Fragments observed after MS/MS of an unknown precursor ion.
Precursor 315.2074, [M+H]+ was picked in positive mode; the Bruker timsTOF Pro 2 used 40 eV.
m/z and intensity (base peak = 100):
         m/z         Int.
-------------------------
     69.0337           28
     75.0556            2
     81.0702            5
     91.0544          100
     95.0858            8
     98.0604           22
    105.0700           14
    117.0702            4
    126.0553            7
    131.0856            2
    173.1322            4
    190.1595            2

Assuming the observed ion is [M+H]+, M is 315.2074 - 1.0073 = 314.2001 Da.
Candidates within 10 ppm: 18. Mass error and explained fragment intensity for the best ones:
C16H27FN2O3 -1.4 ppm, 95%
C19H26N2O2 +2.2 ppm, 100%
C17H31O3P -3.0 ppm, 78%
C12H23FN8O +7.1 ppm, 96%
C16H30N2O2S -8.5 ppm, 95%
With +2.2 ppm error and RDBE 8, C19H26N2O2 fits the fragments better than the alternatives.
Top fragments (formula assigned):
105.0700 C8H9+, loss of C11H18N2O2
98.0604 C5H8NO+, loss of C14H19NO
95.0858 C7H11+, loss of C12H16N2O2
91.0544 C7H7+, loss of C12H20N2O2; benzyl/tropylium
69.0337 C4H5O+, loss of C15H22N2O
Taken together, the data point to O=C(CNC(=O)C1CC1)NC1CCCCC1Cc1ccccc1 (C19H26N2O2).
Remember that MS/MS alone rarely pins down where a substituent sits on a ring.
